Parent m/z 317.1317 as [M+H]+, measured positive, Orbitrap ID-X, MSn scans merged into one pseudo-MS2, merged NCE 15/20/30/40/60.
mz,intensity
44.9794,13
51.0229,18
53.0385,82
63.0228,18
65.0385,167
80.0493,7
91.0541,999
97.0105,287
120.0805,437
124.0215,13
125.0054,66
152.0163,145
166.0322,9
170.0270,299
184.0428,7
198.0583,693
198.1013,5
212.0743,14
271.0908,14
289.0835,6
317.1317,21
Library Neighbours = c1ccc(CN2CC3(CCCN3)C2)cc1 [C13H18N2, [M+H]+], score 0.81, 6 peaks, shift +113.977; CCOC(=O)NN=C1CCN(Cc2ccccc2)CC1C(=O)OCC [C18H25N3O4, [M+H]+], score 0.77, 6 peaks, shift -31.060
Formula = C17H20N2O2S
Class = Organoheterocyclic compounds > Thienopyridines
Name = Tinoridine
Smiles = CCOC(=O)c1c(N)sc2c1CCN(Cc1ccccc1)C2
